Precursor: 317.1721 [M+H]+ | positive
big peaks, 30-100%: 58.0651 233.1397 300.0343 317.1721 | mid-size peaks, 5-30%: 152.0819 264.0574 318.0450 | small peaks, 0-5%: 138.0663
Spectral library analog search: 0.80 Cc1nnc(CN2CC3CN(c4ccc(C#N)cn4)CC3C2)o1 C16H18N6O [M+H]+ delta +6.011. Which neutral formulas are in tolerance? C15H20N6O2 (+0.2 ppm), C11H25FN2O7 (+0.8 ppm), C10H23F3N6S (-2.8 ppm); 14 CHNOPSFCl formulas within 5 ppm. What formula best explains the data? C15H20N6O2. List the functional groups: methoxy, tertiary amine, pyrrolidine, pyrimidine. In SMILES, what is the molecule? COc1ccnc(N2CC3CN(Cc4nc(C)no4)CC3C2)n1. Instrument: Orbitrap ID-X. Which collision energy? NCE 20%.
